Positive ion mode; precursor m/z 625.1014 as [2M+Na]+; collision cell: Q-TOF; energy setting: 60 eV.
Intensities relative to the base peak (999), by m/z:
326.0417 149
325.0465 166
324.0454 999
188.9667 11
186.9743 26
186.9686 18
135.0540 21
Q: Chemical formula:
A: C11H15N3O3S2
Q: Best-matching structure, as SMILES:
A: C1CNC(=O)N1C1CN(S(=O)(=O)c2ccc(C)s2)C1
